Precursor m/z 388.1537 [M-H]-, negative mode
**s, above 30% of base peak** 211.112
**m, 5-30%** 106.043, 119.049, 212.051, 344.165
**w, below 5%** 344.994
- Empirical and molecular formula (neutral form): C24H23NO4
- Precursor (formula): C24H22NO4-
- Present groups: carboxylic acid, amide, benzene ring
- Suggested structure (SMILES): Cc1cccc(COc2cccc(CC(=O)Nc3cccc(CC(=O)O)c3)c2)c1
- MS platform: Bruker timsTOF Pro 2
- Collision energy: 20/40/60 eV combined
- Collision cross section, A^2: 211.5
